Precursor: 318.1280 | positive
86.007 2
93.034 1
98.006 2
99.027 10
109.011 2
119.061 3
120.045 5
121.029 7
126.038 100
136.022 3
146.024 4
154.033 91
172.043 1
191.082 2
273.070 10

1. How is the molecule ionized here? [M+H]+
2. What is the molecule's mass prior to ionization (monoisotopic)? 317.1198
3. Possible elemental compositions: C11H22F3N3S2 (0.0 ppm), C15H24ClNO2S (-2.9 ppm), C16H19N3O2S (+2.9 ppm), C15H21ClFNO3 (+4.2 ppm), C13H17F2N3O4 (+6.3 ppm); 50 CHNOPSFCl formulas within 10 ppm
4. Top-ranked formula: C16H19N3O2S
5. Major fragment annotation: 273.070 C14H13N2O2S+; 154.033 C7H8NOS+; 146.024 C8H4NO2+; 126.038 C6H8NS+; 120.045 C7H6NO+; 119.061 C7H7N2+
6. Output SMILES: CCNC(=O)c1ccc(NC(=O)c2ncsc2C(C)C)cc1
7. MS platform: Bruker timsTOF Pro 2
8. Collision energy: 40 eV
9. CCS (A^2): 183.9
